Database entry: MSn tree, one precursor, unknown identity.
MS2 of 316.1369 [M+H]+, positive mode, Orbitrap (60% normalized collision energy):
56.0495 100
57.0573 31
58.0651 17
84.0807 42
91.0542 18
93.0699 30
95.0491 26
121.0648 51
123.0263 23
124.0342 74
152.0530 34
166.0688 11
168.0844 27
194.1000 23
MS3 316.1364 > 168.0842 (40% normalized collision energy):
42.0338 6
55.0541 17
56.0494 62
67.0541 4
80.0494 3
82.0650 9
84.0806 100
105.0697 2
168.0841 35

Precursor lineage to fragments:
C18H22NO2S+ -(C9H8O2)-> C9H14NS+
Question: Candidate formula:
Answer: C18H21NO2S
Question: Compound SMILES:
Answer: CC(Oc1ccccc1)C(=O)N1CCC(c2ccsc2)CC1
